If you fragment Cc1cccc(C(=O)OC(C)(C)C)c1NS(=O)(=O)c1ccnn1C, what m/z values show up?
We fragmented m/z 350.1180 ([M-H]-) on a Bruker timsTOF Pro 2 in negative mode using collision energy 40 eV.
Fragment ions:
81.0451 (29) / 145.0077 (79) / 156.0576 (2) /
160.0180 (2) / 171.0802 (4) / 186.1030 (21) /
250.0651 (100) / 294.0557 (8)
CCS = 186.8
